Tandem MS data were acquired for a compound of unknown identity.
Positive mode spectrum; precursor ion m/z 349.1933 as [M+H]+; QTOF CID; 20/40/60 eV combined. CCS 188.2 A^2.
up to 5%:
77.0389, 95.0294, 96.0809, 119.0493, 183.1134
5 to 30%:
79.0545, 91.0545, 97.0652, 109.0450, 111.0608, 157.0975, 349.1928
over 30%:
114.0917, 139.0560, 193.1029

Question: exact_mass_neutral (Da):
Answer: 348.1849
Question: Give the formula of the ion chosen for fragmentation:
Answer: C19H26FN2O3+
Question: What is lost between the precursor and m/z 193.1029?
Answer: C7H12N2O2
Question: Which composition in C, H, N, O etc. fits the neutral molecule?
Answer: C19H25FN2O3
Question: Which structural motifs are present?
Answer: urea; benzene ring; aryl fluoride
Question: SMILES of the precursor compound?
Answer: CC(NC(=O)NC1CC2CCC1O2)c1ccc(OCC2CC2)c(F)c1
